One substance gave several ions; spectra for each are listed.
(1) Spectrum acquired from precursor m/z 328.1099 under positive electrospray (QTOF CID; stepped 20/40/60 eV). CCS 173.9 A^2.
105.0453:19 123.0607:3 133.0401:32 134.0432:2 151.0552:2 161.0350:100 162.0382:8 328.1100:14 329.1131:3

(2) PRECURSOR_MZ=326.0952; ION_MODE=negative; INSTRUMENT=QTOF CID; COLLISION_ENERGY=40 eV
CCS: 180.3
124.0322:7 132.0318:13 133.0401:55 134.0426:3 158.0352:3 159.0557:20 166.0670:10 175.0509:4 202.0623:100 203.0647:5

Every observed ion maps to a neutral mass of 327.1026 from 328.1099 as [M+H]+, 327.1025 from 326.0952 as [M-H]-.
1. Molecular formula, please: C17H14FN3O3
2. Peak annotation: from the [M+H]+ precursor, 161.0350 C8H5N2O2+, 133.0401 C7H5N2O+
3. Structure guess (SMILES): O=C(c1ccc2[nH]c(=O)[nH]c2c1)N1CCOc2cccc(F)c2C1
